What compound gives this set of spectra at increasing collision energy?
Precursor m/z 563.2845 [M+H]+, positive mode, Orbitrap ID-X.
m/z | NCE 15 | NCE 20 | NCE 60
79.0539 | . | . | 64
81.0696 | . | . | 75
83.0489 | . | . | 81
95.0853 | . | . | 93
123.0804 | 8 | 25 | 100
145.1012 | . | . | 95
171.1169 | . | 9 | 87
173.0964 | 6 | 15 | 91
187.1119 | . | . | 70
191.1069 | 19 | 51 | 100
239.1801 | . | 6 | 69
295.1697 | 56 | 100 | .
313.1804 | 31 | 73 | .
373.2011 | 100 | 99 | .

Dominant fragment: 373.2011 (C22H29O5+) at low energy, 123.0804 (C8H11O+) at high energy.
- Predicted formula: C30H42O10
- What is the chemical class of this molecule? Diterpenoids
- Elucidated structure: CCCC(=O)OC1C(C)CC2(OC(C)=O)C(=O)C3(C)C4CC(C)(C)C(OC(C)=O)C4C(=O)C3(C)C(OC(C)=O)C12
